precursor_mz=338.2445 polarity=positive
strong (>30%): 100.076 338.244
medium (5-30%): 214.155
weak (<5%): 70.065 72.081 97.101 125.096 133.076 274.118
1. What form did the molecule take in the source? [M+H]+
2. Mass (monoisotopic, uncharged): 337.2365
3. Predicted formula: C18H31N3O3
4. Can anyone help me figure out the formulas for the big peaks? 214.155 C10H20N3O2+, 100.076 C5H10NO+, 70.065 C4H8N+
5. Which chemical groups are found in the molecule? amide, tertiary amine, piperazine, morpholine
6. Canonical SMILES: O1CCN(CC(=O)N2CCN(C(=O)C3CC3(C)C(C)C)CC2)CC1
7. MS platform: Bruker timsTOF Pro 2
8. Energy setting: 20/40/60 eV combined
9. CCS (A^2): 181.4
